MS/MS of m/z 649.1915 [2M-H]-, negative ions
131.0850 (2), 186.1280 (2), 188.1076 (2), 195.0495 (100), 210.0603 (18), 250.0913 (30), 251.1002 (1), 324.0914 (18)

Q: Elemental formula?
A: C15H19NO5S
Q: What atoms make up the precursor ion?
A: C30H37N2O10S2-
Q: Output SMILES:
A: O=C(O)C1(NS(=O)(=O)c2ccc3c(c2)CCCC3)CCOC1
Q: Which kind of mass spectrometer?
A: Bruker timsTOF Pro 2
Q: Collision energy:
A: 60 eV
Q: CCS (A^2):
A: 234.7
